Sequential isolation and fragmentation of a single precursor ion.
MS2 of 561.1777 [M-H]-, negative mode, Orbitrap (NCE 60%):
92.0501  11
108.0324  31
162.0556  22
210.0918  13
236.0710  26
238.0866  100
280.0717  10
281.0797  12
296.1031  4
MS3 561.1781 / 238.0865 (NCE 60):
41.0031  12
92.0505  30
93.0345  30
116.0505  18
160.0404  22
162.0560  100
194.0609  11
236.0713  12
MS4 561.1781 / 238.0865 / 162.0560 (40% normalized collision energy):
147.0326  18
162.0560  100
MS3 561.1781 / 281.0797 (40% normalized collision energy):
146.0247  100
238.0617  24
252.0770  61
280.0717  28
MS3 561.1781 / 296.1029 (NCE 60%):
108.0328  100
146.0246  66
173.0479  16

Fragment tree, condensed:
C32H25N4O6-, minus C17H13N3O4 gives C15H12NO2-, minus C6H4 gives C9H8NO2-
C32H25N4O6-, minus C16H11NO3 gives C16H14N3O3-
FORMULA	C32H26N4O6
SMILES	COc1cc2nccc(Oc3ccc(NC(=O)c4cc5c(n(-c6ccccc6)c4=O)CCCC5=O)nc3)c2cc1OC
